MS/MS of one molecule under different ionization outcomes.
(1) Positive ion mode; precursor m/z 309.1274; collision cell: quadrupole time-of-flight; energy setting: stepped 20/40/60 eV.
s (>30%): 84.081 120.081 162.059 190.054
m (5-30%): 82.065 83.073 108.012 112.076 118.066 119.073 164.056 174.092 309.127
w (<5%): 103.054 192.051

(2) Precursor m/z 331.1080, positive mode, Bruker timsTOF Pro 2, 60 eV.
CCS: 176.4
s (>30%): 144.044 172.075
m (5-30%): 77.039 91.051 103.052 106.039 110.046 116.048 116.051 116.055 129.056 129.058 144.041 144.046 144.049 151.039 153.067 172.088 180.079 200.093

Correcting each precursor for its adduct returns 308.1201 from 309.1274 as [M+H]+; 308.1188 from 331.1080 as [M+Na]+.
- Molecular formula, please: C15H20N2O3S
- Write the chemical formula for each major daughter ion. from the [M+Na]+ precursor, 172.075 C11H10NO+, 144.049 C6H10NOS+, 144.044 C9H6NO+, 144.041 C7H7NNaO+, 116.048 C6H7NNa+
- Annotation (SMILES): CS(=O)(=O)N1CCC(C(=O)N2CCc3ccccc32)CC1
